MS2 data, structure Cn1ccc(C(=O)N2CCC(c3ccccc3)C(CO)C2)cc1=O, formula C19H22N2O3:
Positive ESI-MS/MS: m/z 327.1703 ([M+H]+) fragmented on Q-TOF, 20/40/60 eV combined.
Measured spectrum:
327.1712: 1000 C19H23N2O3+
309.1608: 122 C19H21N2O2+
177.0663: 72 C9H9N2O2+
136.0397: 519 C7H6NO2+
117.0704: 97 C9H9+
108.0447: 226 C6H6NO+
80.0494: 288 C5H6N+
78.0339: 63 C5H4N+
